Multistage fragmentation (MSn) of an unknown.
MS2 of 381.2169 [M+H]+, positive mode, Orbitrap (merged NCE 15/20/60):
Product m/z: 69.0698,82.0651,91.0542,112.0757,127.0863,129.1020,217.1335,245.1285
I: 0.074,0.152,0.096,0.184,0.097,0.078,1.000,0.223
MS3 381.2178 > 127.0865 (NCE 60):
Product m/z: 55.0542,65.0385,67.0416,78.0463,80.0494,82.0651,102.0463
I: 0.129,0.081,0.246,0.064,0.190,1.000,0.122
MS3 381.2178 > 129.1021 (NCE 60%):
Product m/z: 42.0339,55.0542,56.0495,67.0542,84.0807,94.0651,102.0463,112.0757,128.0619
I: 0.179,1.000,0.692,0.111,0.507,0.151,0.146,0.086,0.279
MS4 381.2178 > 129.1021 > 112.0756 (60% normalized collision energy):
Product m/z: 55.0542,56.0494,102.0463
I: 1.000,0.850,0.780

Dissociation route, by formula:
C23H29N2O3+ -(C17H18O2)-> C6H11N2O+
C23H29N2O3+ -(C17H16O2)-> C6H13N2O+ -(H3N)-> C6H10NO+
- What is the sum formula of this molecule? C23H28N2O3
- Translate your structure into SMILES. c1ccccc1C(Oc1cccc(C(C)C)c1)C(=O)N1CCC(C(N)=O)CC1
